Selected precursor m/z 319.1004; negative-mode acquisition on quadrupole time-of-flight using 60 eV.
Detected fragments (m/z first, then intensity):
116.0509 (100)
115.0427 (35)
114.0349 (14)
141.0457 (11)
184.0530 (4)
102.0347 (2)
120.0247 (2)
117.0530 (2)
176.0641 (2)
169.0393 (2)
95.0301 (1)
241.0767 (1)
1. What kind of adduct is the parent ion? [M-H]-
2. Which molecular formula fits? C18H13FN4O
3. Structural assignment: O=C(Nc1c[nH]nc1-c1ccccc1F)c1ccc2[nH]ccc2c1
